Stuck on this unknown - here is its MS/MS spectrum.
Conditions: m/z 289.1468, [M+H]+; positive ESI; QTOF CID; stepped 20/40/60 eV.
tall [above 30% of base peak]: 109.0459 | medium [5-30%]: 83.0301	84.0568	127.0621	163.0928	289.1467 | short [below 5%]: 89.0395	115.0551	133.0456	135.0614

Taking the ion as [M+H]+, the neutral mass is 289.1468 - 1.0073 = 288.1395 Da.
Against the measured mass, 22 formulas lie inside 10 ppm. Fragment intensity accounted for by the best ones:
C12H18F2N4O2 -0.9 ppm, 94%
C15H17FN4O +3.1 ppm, 96%
C12H21FN4OS -8.6 ppm, 94%
Equally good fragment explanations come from C15H17FN4O and C12H18F2N4O2. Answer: C15H17FN4O, with +3.1 ppm error and RDBE 9.
Working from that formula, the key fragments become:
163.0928 C11H12F+, loss of C4H6N4O
127.0621 C4H7N4O+, loss of C11H11F
109.0459 C7H6F+, loss of C8H12N4O; fluorobenzyl
84.0568 C3H6N3+, loss of C12H12FNO
Output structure Cn1ncnc1C(=O)NCC1(c2cccc(F)c2)CCC1, formula C15H17FN4O.
